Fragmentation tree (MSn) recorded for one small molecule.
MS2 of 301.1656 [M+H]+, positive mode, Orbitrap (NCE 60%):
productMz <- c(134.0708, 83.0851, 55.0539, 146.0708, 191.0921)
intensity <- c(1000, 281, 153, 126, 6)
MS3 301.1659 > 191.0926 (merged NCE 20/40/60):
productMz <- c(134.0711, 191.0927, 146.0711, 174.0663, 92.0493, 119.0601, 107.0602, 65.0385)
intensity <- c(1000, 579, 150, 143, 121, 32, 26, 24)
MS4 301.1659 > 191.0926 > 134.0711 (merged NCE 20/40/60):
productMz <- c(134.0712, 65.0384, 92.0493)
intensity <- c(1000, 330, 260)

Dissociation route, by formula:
C16H21N4O2+ -(C7H10O)-> C9H11N4O+ -(C2H3NO)-> C7H8N3+
{"formula": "C16H20N4O2", "smiles": "O=C(CNC(=O)C1CCCCC1)Nc1nc2ccccc2[nH]1"}
